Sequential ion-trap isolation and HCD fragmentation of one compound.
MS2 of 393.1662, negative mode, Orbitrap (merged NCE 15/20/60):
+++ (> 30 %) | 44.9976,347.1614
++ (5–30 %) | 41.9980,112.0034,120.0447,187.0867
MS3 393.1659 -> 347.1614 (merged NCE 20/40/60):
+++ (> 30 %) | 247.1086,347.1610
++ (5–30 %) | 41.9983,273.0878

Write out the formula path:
C19H25N2O7- -(CH2O2)-> C18H23N2O5-
Which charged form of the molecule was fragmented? [M+HCOO]-. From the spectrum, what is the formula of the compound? C18H24N2O5. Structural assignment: C1(NC(=O)c2ccccc2)CC(C(=O)OC)N(C(=O)OC(C)(C)C)C1.
